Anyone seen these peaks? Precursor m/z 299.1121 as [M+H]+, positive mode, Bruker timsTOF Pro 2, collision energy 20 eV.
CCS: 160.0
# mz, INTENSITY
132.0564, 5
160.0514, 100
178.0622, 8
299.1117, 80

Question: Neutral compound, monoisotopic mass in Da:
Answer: 298.1041
Question: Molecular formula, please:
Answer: C13H13F3N4O
Question: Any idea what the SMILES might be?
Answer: C(F)(F)(F)C1(N(C)C(=O)c2ccnc3c2ncn3C)CC1
